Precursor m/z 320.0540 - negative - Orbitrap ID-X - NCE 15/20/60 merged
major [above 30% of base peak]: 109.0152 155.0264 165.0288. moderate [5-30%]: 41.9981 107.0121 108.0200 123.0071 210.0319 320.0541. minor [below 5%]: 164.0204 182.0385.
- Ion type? [M-H]-
- Assign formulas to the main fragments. 165.0288 C5H3N5O2-; 164.0204 C5H2N5O2-; 155.0264 C8H8ClO-; 109.0152 C3HN4O-
- Which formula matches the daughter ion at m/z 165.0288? C5H3N5O2-
- What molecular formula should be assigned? C13H12ClN5O3
- RDB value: 10
- Which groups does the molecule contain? aniline nitrogen, benzene ring, aryl chloride
- Top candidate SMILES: n1oc(COc2cc(C)c(Cl)c(C)c2)nc1-c1nonc1N
